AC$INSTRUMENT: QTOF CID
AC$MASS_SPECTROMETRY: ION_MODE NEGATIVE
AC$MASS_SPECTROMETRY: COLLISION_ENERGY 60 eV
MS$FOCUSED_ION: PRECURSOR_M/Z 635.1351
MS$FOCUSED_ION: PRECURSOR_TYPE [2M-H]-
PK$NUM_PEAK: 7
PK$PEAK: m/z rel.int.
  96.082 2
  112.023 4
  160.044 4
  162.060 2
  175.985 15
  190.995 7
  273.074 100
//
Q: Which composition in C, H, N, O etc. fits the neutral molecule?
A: C12H18N2O4S2
Q: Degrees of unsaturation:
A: 5
Q: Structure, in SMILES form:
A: CCC1C(C(=O)O)CCN1S(=O)(=O)c1sc(C)nc1C
Q: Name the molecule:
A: 1-[(2,4-dimethyl-1,3-thiazol-5-yl)sulfonyl]-2-ethylpyrrolidine-3-carboxylic acid
